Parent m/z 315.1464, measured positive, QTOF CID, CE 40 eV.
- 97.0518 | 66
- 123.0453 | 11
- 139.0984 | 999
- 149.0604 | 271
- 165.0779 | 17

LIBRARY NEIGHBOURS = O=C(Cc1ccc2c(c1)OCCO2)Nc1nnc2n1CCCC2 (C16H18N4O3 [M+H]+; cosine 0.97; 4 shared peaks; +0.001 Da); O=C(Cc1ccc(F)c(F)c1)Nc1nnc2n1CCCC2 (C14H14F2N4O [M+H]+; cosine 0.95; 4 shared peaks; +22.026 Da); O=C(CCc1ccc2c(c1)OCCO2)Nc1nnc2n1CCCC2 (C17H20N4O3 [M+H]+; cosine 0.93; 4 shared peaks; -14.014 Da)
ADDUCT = [M+K]+
CANDIDATE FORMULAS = C11H25ClN6 (+1.2 ppm), C16H24N2O2 (-1.9 ppm), C9H24N8S (-4.4 ppm); 9 CHNOPSFCl formulas within 10 ppm
FORMULA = C16H24N2O2
GROUPS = amide, alcohol, pyridine
NAME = N-(1-cyclohexyl-3-hydroxypropyl)-2-methylpyridine-4-carboxamide
SMILES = Cc1cc(C(=O)NC(CCO)C2CCCCC2)ccn1
